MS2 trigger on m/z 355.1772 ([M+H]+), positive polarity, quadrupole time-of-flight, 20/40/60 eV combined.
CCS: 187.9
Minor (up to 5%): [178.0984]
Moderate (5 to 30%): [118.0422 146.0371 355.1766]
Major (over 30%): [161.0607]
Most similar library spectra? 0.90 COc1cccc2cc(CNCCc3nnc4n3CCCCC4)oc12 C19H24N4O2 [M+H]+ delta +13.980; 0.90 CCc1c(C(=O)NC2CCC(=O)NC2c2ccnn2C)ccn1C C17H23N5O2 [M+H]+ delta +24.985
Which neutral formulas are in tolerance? C19H22N4O3 (+2.1 ppm), C14H31ClN4S2 (+5.8 ppm), C14H20F2N8O (-8.2 ppm), C19H27FO3S (+9.7 ppm); 51 CHNOPSFCl formulas within 10 ppm
Anyone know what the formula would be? C19H22N4O3
Peak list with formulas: 178.0984 C9H12N3O+, 161.0607 C10H9O2+
Molecular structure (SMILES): COc1ccc2oc(CNC3CCCN(c4ncc[nH]c4=O)C3)cc2c1
Give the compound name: 3-(3-{[(5-methoxy-1-benzofuran-2-yl)methyl]amino}piperidin-1-yl)-1,2-dihydropyrazin-2-one
